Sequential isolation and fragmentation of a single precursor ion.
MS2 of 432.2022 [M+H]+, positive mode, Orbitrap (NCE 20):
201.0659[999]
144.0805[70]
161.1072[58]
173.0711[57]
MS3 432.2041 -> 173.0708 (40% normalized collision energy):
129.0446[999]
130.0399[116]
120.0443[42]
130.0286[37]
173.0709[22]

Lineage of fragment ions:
C24H26N5O3+ -(C14H17N3O2)-> C10H9N2O+
{"formula": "C24H25N5O3", "smiles": "CC(NC(=O)C(C)n1cnc2ccccc2c1=O)C(=O)NCCc1c[nH]c2ccccc12", "name": "(2S)-N-[2-(1H-indol-3-yl)ethyl]-2-[2-(4-oxoquinazolin-3-yl)propanoylamino]propanamide"}
